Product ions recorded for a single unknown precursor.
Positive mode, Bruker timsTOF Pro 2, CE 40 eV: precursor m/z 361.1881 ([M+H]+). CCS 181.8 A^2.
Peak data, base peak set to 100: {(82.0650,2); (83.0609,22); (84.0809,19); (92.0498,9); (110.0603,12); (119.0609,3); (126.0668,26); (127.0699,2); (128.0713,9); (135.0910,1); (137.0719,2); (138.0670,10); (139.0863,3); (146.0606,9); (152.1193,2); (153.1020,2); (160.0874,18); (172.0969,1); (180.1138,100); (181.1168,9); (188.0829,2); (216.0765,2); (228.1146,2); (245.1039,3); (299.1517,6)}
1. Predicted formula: C18H24N4O4
2. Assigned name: 3-[4-(2-hydroxyethoxy)piperidine-1-carbonyl]-5-methyl-1-phenyl-1,4,5,6-tetrahydro-1,2,4-triazin-6-one
3. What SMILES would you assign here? O=C(C1=NN(c2ccccc2)C(=O)C(C)N1)N1CCC(OCCO)CC1
